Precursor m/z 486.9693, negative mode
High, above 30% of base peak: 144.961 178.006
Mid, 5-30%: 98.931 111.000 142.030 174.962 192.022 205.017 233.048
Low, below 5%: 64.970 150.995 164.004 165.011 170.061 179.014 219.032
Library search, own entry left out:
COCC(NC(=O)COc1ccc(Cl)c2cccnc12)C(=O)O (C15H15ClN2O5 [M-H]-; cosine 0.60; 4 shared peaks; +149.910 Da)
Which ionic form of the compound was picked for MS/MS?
[M-H]-
What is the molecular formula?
C19H15Cl3N2O5S
Annotated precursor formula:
C19H14Cl3N2O5S-
Fragment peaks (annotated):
192.022 C10H7ClNO-; 178.006 C9H5ClNO-; 174.962 C6H4ClO2S-; 144.961 C6H3Cl2-; 111.000 C6H4Cl-
How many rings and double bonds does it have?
12
Which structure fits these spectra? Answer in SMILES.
o1c(C(=O)O)cc2c(Cl)c(N3CCN(S(=O)(=O)c4c(Cl)cccc4Cl)CC3)ccc12
Give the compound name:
Vonafexor
Instrument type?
Orbitrap ID-X
Collision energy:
NCE 60%
